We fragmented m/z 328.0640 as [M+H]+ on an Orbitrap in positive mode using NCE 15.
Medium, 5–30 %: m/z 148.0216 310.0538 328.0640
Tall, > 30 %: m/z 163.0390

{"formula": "C17H13NO4S", "fragments": "310.0538 C17H12NO3S+, 163.0390 C9H7O3+, 148.0216 C8H6NS+", "smiles": "c1cc2c(cc1C(=O)OCc1nc3ccccc3s1)OCCO2"}
